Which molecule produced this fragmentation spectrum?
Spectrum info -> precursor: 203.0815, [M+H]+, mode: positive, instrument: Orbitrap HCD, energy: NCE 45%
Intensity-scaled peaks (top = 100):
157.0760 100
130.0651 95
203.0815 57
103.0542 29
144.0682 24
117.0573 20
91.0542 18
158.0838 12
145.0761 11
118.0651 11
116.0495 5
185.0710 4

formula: C11H10N2O2
name: 2-(5-phenyl-1H-imidazol-1-yl)acetic acid
smiles: O=C(O)Cn1cncc1-c1ccccc1
